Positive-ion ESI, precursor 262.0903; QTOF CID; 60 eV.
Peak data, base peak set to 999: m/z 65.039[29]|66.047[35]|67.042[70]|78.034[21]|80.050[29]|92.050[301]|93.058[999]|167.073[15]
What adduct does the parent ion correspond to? [M+H]+. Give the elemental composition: C14H15NO2S. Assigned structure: Cc1ccc(C)c(S(=O)(=O)Cc2ccncc2)c1.
